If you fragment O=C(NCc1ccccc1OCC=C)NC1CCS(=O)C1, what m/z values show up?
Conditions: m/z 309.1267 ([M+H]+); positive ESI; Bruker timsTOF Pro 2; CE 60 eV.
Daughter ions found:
65.039[0.038] C5H5+; 77.038[0.102] C6H5+; 79.054[0.044] C6H7+; 85.011[0.170] C4H5S+; 91.054[1.000] C7H7+; 102.037[0.074] C4H8NS+; 103.021[0.075] C4H7OS+; 107.049[0.203] C7H7O+; 120.048[0.077] C4H10NOS+; 128.062[0.047] C10H8+; 131.050[0.070] C9H7O+; 132.056[0.090] C9H8O+
Ion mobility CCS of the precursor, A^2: 169.0
